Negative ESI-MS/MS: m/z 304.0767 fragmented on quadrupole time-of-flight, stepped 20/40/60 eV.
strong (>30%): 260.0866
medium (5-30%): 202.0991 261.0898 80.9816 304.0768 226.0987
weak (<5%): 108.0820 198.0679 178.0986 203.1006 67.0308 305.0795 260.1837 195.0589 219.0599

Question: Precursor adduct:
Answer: [M-H]-
Question: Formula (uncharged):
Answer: C14H15N3O3S
Question: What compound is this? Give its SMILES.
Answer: C1CC(Cn2nccc2C(=O)Nc2cc(C(=O)O)cs2)C1
Question: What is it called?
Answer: 5-[1-(cyclobutylmethyl)-1H-pyrazole-5-amido]thiophene-3-carboxylic acid
